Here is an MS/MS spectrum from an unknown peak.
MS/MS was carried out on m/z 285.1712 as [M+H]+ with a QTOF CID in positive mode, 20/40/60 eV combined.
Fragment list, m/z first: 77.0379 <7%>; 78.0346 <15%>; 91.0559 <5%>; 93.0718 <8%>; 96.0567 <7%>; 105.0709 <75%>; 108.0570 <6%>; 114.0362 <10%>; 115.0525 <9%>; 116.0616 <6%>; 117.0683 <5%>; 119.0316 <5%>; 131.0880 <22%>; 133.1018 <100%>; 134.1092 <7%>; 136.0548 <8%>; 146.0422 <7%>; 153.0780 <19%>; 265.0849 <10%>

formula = C16H20N4O
smiles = Cc1cccc(C)c1C(C)NCC(=O)Nc1cccnn1
name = 2-{[1-(2,6-dimethylphenyl)ethyl]amino}-N-(pyridazin-3-yl)acetamide
